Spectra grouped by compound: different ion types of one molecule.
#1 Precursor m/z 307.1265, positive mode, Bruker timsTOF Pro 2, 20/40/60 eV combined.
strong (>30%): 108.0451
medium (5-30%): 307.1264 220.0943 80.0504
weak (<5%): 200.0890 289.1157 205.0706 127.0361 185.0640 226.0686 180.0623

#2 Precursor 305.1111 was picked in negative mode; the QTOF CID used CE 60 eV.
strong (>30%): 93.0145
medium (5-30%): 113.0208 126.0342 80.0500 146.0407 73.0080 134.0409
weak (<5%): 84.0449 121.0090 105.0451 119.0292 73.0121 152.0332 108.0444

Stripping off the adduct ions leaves 306.1192 from 307.1265 as [M+H]+; 306.1184 from 305.1111 as [M-H]-.
Formula: C16H16F2N2O2. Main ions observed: from the [M+H]+ precursor, 200.0890 C10H12F2NO+. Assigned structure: N1(C(=O)c2cc[nH]c2C)CCOC(c2ccc(F)cc2F)C1. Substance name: 2-(2,4-difluorophenyl)-4-(2-methyl-1H-pyrrole-3-carbonyl)morpholine.
